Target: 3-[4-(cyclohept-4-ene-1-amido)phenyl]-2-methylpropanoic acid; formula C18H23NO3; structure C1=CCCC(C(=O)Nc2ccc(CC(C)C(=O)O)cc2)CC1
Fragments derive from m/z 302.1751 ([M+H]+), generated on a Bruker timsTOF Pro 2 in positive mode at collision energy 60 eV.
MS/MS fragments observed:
67.054 <16> [C5H7+]
77.039 <21> [C6H5+]
79.054 <16> [C6H7+]
91.055 <19> [C7H7+]
93.070 <9> [C7H9+]
95.086 <24> [C7H11+]
105.070 <16> [C8H9+]
106.065 <100> [C7H8N+]
115.054 <22> [C9H7+]
117.058 <17> [C8H7N+]
119.073 <8> [C8H9N+]
132.081 <29> [C9H10N+]
CCS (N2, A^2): 179.4
